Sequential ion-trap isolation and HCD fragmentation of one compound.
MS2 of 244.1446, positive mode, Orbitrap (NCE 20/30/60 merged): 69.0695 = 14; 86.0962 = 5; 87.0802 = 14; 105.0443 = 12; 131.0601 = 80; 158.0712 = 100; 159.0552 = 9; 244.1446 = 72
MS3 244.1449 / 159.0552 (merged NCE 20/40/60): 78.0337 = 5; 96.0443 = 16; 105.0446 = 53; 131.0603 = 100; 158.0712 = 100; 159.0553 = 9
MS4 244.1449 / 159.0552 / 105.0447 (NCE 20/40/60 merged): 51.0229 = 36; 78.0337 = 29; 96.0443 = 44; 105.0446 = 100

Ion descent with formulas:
C14H18N3O+, minus C5H11N gives C9H7N2O+, minus C3H2O gives C6H5N2+
ADDUCT	[M+H-H2O]+
FORMULA	C14H19N3O2
SMILES	CC(O)C(C)(C)NC(=O)Cc1cn2ccccc2n1
